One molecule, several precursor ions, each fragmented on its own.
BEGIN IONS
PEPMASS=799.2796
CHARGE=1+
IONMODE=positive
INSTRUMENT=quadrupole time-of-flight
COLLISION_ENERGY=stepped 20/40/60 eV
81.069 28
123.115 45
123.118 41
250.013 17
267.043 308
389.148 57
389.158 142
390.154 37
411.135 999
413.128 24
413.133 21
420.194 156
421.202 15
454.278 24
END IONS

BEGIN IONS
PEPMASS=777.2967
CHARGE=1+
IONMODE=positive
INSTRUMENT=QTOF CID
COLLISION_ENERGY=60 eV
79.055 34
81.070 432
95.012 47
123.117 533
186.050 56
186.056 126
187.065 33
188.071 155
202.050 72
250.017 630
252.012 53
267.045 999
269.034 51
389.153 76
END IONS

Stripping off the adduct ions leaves 388.1452 from 799.2796 as [2M+Na]+; 388.1447 from 777.2967 as [2M+H]+.
What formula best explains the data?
C20H24N2O4S
Peak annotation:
from the [2M+Na]+ precursor, 411.135 C20H24N2NaO4S+, 267.043 C11H11N2O4S+, 123.118 C9H15+
Putative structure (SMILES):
CC(NS(=O)(=O)c1ccc(NC(=O)c2ccco2)cc1)C1CC2CCC1C2
Which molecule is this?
N-{4-[(1-{bicyclo[2.2.1]heptan-2-yl}ethyl)sulfamoyl]phenyl}furan-2-carboxamide
